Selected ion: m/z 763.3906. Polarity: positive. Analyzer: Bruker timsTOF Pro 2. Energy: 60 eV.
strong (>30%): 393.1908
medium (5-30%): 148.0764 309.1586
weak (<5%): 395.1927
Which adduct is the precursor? [2M+Na]+
Predicted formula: C20H26N4O3
Putative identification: 2-(3,4-dihydro-2H-1,4-benzoxazin-4-yl)-N-[1-(5-methyl-1,2,4-oxadiazol-3-yl)cycloheptyl]acetamide
SMILES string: Cc1nc(C2(NC(=O)CN3CCOc4ccccc43)CCCCCC2)no1
